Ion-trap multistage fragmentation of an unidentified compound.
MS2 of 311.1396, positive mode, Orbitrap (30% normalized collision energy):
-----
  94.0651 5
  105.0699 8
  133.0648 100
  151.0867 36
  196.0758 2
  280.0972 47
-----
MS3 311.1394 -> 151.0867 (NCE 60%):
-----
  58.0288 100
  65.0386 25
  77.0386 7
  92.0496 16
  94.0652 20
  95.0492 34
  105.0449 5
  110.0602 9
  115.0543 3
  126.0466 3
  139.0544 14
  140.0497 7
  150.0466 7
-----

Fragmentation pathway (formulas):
C18H19N2O3+ -(C10H8O2)-> C8H11N2O+
Question: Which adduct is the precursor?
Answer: [M+H]+
Question: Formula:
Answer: C18H18N2O3
Question: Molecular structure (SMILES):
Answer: CNC(=O)c1cccc(NC(=O)C2CCOc3ccccc32)c1
